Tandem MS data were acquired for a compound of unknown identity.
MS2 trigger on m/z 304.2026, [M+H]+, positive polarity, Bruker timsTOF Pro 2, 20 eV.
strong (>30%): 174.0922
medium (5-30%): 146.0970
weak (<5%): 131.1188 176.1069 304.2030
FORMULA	C17H25N3O2
GROUPS	amide, alcohol, tertiary amine, pyrrolidine
SMILES	CN(C)C1CN(C(=O)c2cc(C3CC3)[nH]c2C2CC2)CC1O
